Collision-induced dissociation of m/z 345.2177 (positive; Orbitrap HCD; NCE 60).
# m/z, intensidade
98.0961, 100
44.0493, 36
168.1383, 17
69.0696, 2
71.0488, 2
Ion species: [M+H]+
Which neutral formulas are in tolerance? C12H30ClFN6O2 (+0.4 ppm), C20H28N2O3 (+1.3 ppm), C15H31F3N2OS (-1.4 ppm), C15H29ClN6O (+3.7 ppm); 15 CHNOPSFCl formulas within 5 ppm
Deduce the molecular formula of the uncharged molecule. C20H28N2O3
Suggested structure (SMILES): CCCC(=O)N1CCCC(COc2ccc(C(=O)NC3CC3)cc2)C1
What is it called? 4-[(1-BUTANOYLPIPERIDIN-3-YL)METHOXY]-N-CYCLOPROPYLBENZAMIDE
